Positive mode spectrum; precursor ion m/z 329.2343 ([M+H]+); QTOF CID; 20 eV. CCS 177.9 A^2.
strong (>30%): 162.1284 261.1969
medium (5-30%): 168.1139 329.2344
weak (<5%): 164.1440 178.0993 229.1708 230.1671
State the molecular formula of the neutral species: C19H28N4O
Putative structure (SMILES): CCc1nc(C(C)C)ccc1CN1CC(OC)CC1c1ncc[nH]1
